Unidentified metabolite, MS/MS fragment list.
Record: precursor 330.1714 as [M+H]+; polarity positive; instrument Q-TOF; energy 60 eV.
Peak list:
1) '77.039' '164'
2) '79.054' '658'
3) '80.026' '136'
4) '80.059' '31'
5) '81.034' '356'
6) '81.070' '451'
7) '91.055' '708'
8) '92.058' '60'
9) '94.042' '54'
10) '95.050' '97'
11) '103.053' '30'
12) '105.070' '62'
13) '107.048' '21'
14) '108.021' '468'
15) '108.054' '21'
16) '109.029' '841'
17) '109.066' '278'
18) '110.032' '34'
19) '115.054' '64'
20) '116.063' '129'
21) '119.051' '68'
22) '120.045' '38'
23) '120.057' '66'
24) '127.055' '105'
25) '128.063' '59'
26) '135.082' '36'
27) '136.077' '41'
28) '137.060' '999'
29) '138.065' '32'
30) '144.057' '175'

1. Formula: C19H23NO4
2. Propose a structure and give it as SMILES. CCCc1occc1C(=O)N1CC(O)CC1c1cccc(OC)c1
